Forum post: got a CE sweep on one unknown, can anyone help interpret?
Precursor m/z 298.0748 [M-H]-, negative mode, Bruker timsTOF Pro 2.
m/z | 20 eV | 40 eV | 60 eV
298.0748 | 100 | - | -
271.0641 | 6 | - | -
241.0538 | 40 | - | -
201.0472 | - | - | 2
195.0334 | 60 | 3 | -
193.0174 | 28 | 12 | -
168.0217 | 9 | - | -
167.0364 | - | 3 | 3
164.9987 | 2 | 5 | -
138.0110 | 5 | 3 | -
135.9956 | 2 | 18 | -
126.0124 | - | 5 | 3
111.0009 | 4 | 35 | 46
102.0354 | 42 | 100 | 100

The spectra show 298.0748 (C16H13ClN3O-) as the strongest signal at low energy, with 102.0354 (C7H4N-) taking its place at high energy.
Q: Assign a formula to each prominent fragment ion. 241.0538 C14H10ClN2-, 195.0334 C9H8ClN2O-, 135.9956 C7H3ClN-, 111.0009 C6H4Cl-, 102.0354 C7H4N-. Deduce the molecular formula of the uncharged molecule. C16H14ClN3O. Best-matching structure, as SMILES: CNC(=O)c1cc(Cl)ccc1NCc1ccccc1C#N.
